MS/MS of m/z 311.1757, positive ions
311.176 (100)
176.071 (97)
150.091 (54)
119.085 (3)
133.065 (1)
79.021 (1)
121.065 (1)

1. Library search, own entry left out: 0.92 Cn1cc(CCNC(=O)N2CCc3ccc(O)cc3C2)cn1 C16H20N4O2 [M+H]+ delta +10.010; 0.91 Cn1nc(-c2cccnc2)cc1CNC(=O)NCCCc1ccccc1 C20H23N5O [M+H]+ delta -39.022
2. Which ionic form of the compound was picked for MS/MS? [M+H]+
3. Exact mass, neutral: 310.1681
4. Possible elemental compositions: C19H22N2O2 (+1.0 ppm), C11H26N4O4S (+3.1 ppm), C14H23ClN6 (+3.7 ppm); 14 CHNOPSFCl formulas within 5 ppm
5. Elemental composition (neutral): C19H22N2O2
6. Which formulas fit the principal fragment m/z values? 176.071 C10H10NO2+, 150.091 C9H12NO+
7. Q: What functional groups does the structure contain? phenol; urea; benzene ring
8. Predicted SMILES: Cc1cccc(CCNC(=O)N2CCc3ccc(O)cc3C2)c1
9. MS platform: Orbitrap ID-X
10. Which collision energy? 15% (normalized)
